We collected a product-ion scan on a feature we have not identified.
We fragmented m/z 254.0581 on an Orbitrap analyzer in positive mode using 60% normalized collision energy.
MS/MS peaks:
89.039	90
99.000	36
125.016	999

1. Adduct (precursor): [M+H]+
2. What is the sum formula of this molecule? C12H12ClNO3
3. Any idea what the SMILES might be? c1cc(CN2CC(C(=O)O)CC2=O)ccc1Cl
4. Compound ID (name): 1-(4-chlorobenzyl)-5-oxopyrrolidine-3-carboxylic acid
